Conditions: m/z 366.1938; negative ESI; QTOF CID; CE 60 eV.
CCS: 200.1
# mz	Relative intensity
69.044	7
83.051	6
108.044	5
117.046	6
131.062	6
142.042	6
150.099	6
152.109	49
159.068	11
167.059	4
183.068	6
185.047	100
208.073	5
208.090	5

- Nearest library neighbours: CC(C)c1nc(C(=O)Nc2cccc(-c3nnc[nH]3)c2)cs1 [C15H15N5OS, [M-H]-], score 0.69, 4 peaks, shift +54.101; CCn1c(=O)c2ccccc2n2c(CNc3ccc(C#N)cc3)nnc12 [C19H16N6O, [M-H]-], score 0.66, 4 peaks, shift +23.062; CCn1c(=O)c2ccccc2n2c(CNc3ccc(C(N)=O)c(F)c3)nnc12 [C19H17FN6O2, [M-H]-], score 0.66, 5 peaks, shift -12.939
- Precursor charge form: [M-H]-
- State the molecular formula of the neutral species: C20H25N5O2
- Give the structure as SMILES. CCN(CC)Cc1ccc(C(=O)Nc2cccc(-c3nncn3CC)c2)o1
